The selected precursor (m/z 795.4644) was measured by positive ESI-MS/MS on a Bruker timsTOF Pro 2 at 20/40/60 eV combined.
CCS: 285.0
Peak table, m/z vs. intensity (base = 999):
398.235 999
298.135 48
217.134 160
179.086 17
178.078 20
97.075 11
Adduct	[2M+H]+
Formula	C22H28FN5O
Smiles	CN1CCN(Cc2ccc(C(=O)N3CCN(c4ccc(F)cn4)CC3)cc2)CC1
